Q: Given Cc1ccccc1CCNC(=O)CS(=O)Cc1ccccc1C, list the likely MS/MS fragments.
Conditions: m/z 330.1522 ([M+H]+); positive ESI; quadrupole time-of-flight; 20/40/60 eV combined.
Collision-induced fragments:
s (30-100%): 105.071
m (5-30%): 77.039 79.054 103.055
CCS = 174.3
